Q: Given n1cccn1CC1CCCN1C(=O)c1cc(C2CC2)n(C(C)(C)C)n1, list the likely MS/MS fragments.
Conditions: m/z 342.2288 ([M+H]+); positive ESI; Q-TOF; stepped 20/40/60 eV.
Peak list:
- large (30-100%): 218.1295 135.0563 286.1667 342.2296
- medium (5-30%): 274.1918 84.0812 77.0391
Collision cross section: 188.8
